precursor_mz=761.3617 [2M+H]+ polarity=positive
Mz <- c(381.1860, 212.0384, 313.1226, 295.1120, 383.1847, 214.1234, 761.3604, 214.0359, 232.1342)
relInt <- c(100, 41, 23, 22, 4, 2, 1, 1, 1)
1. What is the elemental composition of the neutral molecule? C19H28N2O4S
2. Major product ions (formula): 212.0384 C9H10NO3S+
3. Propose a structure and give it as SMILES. C1CCC(OC2CCN(C(=O)c3cc(C)c(C)c(S(N)(=O)=O)c3)CC2)C1
4. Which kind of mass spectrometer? Bruker timsTOF Pro 2
5. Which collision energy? stepped 20/40/60 eV
6. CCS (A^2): 280.2
